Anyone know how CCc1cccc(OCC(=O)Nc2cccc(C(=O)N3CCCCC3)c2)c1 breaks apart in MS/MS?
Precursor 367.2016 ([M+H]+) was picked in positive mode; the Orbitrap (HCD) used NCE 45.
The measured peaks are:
69.070 17.0, 79.054 9.1, 84.081 9.4, 98.096 7.5, 105.070 10.8, 107.049 10.4, 107.085 10.4, 112.075 17.2, 120.044 16.6, 133.052 8.3, 133.065 61.5, 134.060 34.4, 135.080 39.3, 160.039 17.8, 204.126 8.8, 205.133 10.6, 217.134 26.1, 245.128 100.0, 282.112 85.0, 367.201 22.2
